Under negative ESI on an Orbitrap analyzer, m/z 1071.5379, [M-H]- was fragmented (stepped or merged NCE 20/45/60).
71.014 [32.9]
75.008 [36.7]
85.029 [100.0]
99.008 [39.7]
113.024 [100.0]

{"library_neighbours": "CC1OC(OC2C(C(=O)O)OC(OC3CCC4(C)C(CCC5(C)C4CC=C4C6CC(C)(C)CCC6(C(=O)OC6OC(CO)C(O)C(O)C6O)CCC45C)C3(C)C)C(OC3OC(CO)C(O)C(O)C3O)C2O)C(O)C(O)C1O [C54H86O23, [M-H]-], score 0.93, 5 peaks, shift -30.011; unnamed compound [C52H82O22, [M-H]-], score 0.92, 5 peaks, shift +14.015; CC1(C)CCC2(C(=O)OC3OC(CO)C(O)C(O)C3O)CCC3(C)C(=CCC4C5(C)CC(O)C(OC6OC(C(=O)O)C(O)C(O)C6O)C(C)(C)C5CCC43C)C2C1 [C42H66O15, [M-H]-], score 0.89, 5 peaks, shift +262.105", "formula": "C53H84O22", "fragments": "113.024 C5H5O3-, 99.008 C4H3O3-, 85.029 C4H5O2-, 75.008 C2H3O3-, 71.014 C3H3O2-", "smiles": "O(C1OC(C)C(O)C(O)C1O)C1C(O)COC(OC2C(OC3CCC4(C)C(CCC5(C)C4CC=C4C6CC(C)(C)CCC6(C(=O)OC6OC(CO)C(O)C(O)C6O)CCC45C)C3(C)C)OC(C(=O)O)C(O)C2O)C1O"}
